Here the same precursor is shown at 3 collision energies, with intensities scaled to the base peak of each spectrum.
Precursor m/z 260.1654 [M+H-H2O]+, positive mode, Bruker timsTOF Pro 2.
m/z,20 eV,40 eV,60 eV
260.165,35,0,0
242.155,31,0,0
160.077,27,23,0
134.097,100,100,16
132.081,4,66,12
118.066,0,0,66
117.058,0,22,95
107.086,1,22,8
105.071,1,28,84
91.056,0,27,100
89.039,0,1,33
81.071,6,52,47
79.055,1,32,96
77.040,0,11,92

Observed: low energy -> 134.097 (C9H12N+) base peak; high energy -> 91.056 (C7H7+) base peak.
1. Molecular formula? C16H23NO3
2. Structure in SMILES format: c1c(CO)c(C)cc(C)c1NC(=O)C1(O)CCCCC1
